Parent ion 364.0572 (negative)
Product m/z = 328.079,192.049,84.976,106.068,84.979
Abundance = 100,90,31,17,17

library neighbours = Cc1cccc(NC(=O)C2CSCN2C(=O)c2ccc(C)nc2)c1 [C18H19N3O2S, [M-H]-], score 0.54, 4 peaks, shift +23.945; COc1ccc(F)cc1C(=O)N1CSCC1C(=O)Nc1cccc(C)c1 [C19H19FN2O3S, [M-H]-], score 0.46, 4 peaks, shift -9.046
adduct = [M+Cl]-
formula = C13H19N3O3S2
fragments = 328.079 C13H18N3O3S2-, 192.049 C10H10NOS-, 106.068 C7H8N-, 84.976 C3HOS-
smiles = Cc1ccccc1NC(=O)C1CSCN1S(=O)(=O)N(C)C
instrument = Bruker timsTOF Pro 2
collision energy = stepped 20/40/60 eV
ccs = 177.1
